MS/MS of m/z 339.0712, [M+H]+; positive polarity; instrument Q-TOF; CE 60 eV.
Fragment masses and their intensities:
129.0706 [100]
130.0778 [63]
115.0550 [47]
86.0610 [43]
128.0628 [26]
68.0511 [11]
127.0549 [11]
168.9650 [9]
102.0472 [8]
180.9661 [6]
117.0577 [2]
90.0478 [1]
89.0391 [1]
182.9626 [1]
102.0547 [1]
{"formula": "C15H19BrN2O2", "smiles": "C1(C(=O)NCC2(c3ccccc3Br)CC2)CC(O)CN1"}
